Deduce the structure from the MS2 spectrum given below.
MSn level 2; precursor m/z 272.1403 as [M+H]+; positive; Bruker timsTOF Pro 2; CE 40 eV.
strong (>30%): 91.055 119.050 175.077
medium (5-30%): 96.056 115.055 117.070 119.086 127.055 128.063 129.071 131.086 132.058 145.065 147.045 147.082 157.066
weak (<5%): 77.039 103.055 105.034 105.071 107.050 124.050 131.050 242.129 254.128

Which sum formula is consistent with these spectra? C15H17N3O2
Identify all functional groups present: amide, benzene ring, pyrazole
Structure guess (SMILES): Cn1cc(NC(=O)c2cccc(C3CCOC3)c2)cn1
